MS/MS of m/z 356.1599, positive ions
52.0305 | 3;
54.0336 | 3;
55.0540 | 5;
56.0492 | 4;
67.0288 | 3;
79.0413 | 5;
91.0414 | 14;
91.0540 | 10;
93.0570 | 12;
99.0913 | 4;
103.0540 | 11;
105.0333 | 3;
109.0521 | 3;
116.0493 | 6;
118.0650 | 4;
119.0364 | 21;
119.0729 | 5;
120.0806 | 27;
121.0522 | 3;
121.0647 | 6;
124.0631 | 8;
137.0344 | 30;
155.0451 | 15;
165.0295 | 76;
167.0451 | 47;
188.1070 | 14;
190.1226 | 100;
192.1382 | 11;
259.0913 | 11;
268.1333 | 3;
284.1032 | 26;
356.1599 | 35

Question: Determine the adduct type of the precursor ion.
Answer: [M+H]+
Question: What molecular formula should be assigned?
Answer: C19H21N3O4
Question: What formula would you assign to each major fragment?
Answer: 190.1226 C12H16NO+, 167.0451 C7H7N2O3+, 165.0295 C7H5N2O3+, 137.0344 C6H5N2O2+, 120.0806 C8H10N+
Question: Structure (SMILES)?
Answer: Cc1ncc([N+](=O)[O-])cc1C(=O)N1CC(c2ccccc2)OCC1(C)C
Question: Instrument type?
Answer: Orbitrap ID-X
Question: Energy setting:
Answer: stepped or merged NCE 20/30/60
